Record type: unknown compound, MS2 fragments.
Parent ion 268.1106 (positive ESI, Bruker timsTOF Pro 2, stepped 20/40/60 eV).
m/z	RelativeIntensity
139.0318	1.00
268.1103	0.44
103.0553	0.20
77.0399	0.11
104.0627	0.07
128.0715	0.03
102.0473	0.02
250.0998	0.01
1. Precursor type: [M+H]+
2. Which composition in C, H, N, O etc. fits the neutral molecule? C14H18ClNO2
3. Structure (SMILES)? Cc1c(Cl)cccc1CN1CCCC(C(=O)O)C1
